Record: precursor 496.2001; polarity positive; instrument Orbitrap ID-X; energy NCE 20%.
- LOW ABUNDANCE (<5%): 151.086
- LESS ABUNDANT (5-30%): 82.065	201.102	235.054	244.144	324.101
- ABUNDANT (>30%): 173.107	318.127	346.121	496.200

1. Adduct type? [M+H]+
2. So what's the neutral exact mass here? 495.1940
3. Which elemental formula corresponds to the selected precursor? C25H30N5O4S+
4. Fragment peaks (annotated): 346.121 C17H20N3O3S+; 324.101 C14H18N3O4S+; 318.127 C16H20N3O2S+; 244.144 C14H18N3O+; 235.054 C11H11N2O2S+; 201.102 C12H13N2O+; 173.107 C11H13N2+; 82.065 C5H8N+
5. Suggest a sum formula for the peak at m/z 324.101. C14H18N3O4S+
6. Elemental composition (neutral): C25H29N5O4S
7. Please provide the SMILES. c1cc(NC(C)=O)ccc1NC(=O)C1CCN(S(=O)(=O)c2c(C)nn(-c3ccccc3)c2C)CC1
8. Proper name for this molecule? 1-[(3,5-DIMETHYL-1-PHENYL-1H-PYRAZOL-4-YL)SULFONYL]-N-(4-ACETAMIDOPHENYL)PIPERIDINE-4-CARBOXAMIDE
